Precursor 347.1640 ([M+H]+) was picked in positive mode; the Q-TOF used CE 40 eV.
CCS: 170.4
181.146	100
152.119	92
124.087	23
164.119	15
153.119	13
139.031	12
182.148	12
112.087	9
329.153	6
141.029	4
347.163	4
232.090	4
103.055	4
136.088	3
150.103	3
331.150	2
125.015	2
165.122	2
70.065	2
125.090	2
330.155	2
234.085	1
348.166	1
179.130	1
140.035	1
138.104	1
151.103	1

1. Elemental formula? C18H23ClN4O
2. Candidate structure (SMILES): n1cn(CC)c(C2CCCN(C(=O)CCc3cccc(Cl)c3)C2)n1
